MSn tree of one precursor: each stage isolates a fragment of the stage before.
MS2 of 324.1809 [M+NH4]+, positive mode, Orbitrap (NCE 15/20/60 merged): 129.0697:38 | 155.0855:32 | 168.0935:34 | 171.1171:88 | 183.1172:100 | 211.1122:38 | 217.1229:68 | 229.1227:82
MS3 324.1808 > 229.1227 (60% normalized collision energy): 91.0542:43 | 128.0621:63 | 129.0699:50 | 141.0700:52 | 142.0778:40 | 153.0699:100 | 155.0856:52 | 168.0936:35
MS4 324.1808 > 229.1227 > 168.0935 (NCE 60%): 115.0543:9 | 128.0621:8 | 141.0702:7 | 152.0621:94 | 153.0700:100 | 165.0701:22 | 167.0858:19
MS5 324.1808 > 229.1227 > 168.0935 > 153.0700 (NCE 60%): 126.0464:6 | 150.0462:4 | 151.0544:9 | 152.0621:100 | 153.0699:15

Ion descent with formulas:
C17H26NO5+ -(C2H9NO3)-> C15H17O2+ -(C2H5O2)-> C13H12+ -(CH3)-> C12H9+
Q: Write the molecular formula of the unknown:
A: C17H22O5
Q: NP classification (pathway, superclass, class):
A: Terpenoids > Sesquiterpenoids
Q: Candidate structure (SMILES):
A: C=C1C(=O)OC2C=C(COC(C)=O)CCC=C(CO)CCC12
Q: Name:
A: Perymeniolide
Q: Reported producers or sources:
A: Perymenium mendezii, Dicoma tomentosa, among others
